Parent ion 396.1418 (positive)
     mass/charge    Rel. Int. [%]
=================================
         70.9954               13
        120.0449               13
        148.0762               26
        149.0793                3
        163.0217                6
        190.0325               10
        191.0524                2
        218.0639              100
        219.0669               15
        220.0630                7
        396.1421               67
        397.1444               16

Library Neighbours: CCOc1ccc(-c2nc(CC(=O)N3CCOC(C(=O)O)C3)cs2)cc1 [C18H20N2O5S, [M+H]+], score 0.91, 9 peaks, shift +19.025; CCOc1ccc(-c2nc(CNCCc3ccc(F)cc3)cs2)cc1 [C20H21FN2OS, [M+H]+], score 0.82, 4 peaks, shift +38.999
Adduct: [M+H]+
Formula: C18H25N3O3S2
Smiles: CCOc1ccc(-c2nc(CN3CCC(NS(C)(=O)=O)CC3)cs2)cc1
Instrument: Bruker timsTOF Pro 2
Collision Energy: stepped 20/40/60 eV
Ccs: 202.9
